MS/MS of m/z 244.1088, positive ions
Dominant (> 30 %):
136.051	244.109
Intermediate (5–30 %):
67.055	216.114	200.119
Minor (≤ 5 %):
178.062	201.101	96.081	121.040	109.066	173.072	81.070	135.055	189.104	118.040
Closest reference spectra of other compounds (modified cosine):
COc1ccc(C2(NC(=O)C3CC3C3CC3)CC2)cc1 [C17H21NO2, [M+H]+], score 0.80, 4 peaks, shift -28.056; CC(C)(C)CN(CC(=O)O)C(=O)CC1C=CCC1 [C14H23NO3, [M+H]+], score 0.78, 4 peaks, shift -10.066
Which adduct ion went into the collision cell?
[M+H]+
Possible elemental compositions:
C10H14FN3O3 (-1.6 ppm), C13H13N3O2 (+3.1 ppm), C10H17ClF3N (+5.6 ppm), C5H18ClN7S (-7.3 ppm), C8H13F4N3O (+8.4 ppm); 14 CHNOPSFCl formulas within 10 ppm
Empirical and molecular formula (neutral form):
C13H13N3O2
Interpreted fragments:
216.114 C12H14N3O+; 200.119 C12H14N3+; 178.062 C8H8N3O2+; 136.051 C6H6N3O+; 67.055 C5H7+
Which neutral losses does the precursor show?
CO (carbon monoxide) to 216.114
Proposed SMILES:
O=c1[nH]cccc1-c1noc(CC2C=CCC2)n1
Instrument:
Bruker timsTOF Pro 2
Collision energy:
20 eV
Collision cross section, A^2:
154.9
